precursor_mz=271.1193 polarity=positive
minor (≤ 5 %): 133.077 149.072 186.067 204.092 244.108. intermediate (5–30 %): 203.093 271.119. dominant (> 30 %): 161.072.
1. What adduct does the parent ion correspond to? [M+H]+
2. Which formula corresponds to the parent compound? C14H14N4O2
3. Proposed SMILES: Cn1c(=O)n(Cc2noc(C3CC3)n2)c2ccccc21
4. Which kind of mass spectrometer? Bruker timsTOF Pro 2
5. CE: 20 eV
6. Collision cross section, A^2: 159.3
